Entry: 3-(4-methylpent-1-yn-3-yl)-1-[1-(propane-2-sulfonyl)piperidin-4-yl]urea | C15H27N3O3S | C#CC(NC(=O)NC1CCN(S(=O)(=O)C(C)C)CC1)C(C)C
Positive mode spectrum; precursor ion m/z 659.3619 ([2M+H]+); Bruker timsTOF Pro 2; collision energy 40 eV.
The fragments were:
mz = [81.0702, 98.0969, 127.0859, 190.0882, 207.1158, 208.1143, 233.0950];
rel = [10, 33, 8, 24, 100, 3, 8];
annotation = ["C6H9+", "C6H12N+", "C6H11N2O+", "C8H16NO2S+", "C8H19N2O2S+", "", "C9H17N2O3S+"]
CCS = 257.6
